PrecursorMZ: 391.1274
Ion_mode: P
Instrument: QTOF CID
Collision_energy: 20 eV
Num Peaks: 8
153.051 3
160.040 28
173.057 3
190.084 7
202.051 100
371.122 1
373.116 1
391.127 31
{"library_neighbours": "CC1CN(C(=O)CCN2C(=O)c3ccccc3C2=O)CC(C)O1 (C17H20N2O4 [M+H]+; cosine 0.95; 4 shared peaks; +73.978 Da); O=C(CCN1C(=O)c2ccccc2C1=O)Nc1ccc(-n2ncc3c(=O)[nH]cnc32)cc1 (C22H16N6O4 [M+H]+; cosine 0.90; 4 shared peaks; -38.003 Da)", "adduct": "[M+H]+", "formula": "C20H17F3N2O3", "groups": "amide, imide, benzene ring, trifluoromethyl", "smiles": "c1ccc2c(c1)C(=O)N(CCC(=O)NCCc1ccc(C(F)(F)F)cc1)C2=O"}
